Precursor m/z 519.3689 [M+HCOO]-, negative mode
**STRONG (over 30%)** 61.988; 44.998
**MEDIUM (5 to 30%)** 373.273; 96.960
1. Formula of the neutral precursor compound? C30H50O4
2. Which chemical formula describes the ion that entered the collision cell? C31H51O6-
3. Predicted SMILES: CC(C)(O)C=CCC(C)(O)C1C(O)CC2(C)C3CCC4C(C)(C)C(=O)CCC4(C)C3CCC12C
4. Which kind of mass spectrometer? Orbitrap ID-X
5. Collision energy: 30% (normalized)
